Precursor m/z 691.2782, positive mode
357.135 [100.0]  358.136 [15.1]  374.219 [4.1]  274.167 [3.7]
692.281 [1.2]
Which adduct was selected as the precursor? [2M+Na]+. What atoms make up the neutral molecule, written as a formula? C16H19FN4O3. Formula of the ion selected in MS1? C32H38F2N8NaO6+. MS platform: Bruker timsTOF Pro 2. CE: 20 eV. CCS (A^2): 242.6.
